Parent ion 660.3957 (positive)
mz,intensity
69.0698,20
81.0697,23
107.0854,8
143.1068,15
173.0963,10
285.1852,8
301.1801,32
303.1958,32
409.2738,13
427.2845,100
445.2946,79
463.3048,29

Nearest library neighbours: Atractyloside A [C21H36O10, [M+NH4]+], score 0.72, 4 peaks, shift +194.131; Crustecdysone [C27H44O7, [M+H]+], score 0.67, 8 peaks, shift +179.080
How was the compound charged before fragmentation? [M+NH4]+
What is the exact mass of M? 642.3615
Which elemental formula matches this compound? C33H54O12
Is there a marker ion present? 69.0698 = prenyl cation
What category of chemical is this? Steroids and steroid derivatives / Bile acids, alcohols and derivatives
Compound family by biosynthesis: Terpenoids; Steroids; Ecdysteroids
Proposed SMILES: CC(C)(CCC(O)C(C)(O)C1CCC2(O)C3=CC(=O)C4CC(O)C(O)CC4(C)C3CCC12C)OC1OC(CO)C(O)C(O)C1O
What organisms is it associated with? Rhaponticum carthamoides, Pfaffia iresinoides
Which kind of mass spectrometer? Orbitrap ID-X, MSn scans merged into one pseudo-MS2
CE: stepped or merged NCE 15/20/40/60
